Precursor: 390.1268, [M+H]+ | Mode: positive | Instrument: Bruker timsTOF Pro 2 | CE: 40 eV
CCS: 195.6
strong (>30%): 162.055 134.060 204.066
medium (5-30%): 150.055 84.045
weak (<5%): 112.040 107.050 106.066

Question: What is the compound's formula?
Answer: C19H17F2N3O4
Question: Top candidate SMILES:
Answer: O=C(CCN1C(=O)COc2ccccc21)NCC(=O)Nc1ccc(F)c(F)c1
